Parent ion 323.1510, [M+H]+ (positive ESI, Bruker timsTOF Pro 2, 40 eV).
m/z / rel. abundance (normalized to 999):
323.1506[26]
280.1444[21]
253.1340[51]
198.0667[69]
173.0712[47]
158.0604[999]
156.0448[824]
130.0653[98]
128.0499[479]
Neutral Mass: 322.1430
Formula: C18H18N4O2
Precursor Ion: C18H19N4O2+
Groups: amide; benzene ring; pyridine
Smiles: O=C(c1cccc2ncccc12)N1CCCCCC1c1ncon1
Name: 5-[2-(1,2,4-oxadiazol-3-yl)azepane-1-carbonyl]quinoline
